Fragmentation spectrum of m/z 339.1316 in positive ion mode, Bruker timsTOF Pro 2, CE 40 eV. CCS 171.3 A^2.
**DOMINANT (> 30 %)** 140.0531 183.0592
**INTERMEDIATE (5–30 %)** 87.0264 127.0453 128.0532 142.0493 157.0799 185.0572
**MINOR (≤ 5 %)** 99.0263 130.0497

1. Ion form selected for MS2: [M+H]+
2. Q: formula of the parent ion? C15H23N4OS2+
3. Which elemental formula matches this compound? C15H22N4OS2
4. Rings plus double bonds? 7
5. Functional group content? urea, thiazole
6. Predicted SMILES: O=C(NCCc1nc(C)c(C)s1)NCCc1sc(C)nc1C
